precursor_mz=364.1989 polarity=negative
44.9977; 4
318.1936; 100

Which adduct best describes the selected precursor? [M+HCOO]-. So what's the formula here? C16H25N5O2. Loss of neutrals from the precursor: CH2O2 (formic acid from the adduct) to 318.1936. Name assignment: 8-(cyclohexylamino)-7-isopropyl-1,3-dimethyl-3,7-dihydro-1H-purine-2,6-dione. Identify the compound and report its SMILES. CC(C)n1c(NC2CCCCC2)nc2c1c(=O)n(C)c(=O)n2C. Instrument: Orbitrap ID-X. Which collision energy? NCE 20%.
